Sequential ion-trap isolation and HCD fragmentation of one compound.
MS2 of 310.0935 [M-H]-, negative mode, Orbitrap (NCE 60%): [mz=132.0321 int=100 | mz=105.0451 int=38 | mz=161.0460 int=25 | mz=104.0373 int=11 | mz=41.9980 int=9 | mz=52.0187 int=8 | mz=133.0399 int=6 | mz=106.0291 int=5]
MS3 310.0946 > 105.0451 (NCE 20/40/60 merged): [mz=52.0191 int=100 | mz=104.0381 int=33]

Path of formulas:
C15H12N5O3- -(C9H7N3O3)-> C6H5N2-
- What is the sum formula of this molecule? C15H13N5O3
- Connectivity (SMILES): COc1ccc(NC(=O)Nc2ccc3[nH]nnc(=O)c3c2)cc1
